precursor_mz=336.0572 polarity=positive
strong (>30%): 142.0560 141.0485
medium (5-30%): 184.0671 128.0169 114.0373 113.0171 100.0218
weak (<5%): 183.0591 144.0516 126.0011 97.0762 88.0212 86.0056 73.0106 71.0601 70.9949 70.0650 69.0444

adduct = [M+H]+
formula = C15H14ClN3O2S
fragments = 142.0560 C6H10N2S+; 141.0485 C6H9N2S+; 113.0171 C4H5N2S+
rdbe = 10
smiles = CCN(C(C)=O)c1nc(COc2ccc(C#N)cc2Cl)cs1
instrument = Bruker timsTOF Pro 2
collision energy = 40 eV
ccs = 177.5
